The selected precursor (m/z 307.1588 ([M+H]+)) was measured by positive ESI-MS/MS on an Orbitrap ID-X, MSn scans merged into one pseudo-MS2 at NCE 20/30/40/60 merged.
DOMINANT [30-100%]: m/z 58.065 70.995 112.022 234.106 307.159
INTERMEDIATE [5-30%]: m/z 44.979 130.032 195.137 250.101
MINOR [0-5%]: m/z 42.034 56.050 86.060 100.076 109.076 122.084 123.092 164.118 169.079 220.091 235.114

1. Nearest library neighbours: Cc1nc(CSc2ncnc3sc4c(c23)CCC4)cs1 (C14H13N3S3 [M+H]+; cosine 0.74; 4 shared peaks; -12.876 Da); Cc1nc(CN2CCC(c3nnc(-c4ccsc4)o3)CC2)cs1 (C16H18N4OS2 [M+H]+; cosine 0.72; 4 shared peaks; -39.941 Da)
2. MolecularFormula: C15H22N4OS
3. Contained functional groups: tertiary amine; morpholine; pyrazole; thiazole
4. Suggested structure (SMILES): C1CN(C)C(c2c(C)nn(Cc3csc(C)n3)c2C)CO1
